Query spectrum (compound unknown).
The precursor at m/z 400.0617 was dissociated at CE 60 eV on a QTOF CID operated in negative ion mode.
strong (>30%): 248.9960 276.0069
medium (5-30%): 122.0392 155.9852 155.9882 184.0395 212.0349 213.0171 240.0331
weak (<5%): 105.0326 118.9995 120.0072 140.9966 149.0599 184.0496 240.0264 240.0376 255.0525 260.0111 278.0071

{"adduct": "[M-H]-", "formula": "C17H20ClNO6S", "smiles": "COc1cc(S(=O)(=O)Nc2cc(OC)c(Cl)cc2OC)c(OC)cc1C"}
